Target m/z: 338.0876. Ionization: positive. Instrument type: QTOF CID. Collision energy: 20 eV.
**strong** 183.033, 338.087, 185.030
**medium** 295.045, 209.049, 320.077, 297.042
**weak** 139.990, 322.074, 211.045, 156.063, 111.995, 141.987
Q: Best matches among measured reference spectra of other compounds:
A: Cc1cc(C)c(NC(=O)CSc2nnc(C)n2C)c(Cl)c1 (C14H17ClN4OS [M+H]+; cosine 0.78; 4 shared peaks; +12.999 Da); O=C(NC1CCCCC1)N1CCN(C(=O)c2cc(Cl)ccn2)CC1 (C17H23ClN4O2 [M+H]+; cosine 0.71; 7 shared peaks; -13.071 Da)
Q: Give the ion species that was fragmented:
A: [M+H]+
Q: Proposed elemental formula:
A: C16H14ClF2N3O
Q: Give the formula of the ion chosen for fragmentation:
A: C16H15ClF2N3O+
Q: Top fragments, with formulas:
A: 320.077 C16H13ClF2N3+; 295.045 C14H10ClF2N2O+; 209.049 C10H10ClN2O+; 183.033 C8H8ClN2O+; 139.990 C6H3ClNO+
Q: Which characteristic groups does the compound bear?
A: amide, aniline nitrogen, benzene ring, pyridine, piperazine, aryl fluoride, aryl chloride
Q: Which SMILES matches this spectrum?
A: O=C(c1cc(Cl)ccn1)N1CCN(c2cccc(F)c2F)CC1
